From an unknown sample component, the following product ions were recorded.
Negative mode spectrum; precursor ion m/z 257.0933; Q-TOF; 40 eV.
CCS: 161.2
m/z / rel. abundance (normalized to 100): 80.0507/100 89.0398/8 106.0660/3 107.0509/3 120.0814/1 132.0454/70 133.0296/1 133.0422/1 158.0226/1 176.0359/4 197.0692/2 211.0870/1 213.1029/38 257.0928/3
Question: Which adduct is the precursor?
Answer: [M-H]-
Question: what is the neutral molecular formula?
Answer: C14H14N2O3
Question: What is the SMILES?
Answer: Cc1cc(NC(=O)c2cccn2C)ccc1C(=O)O
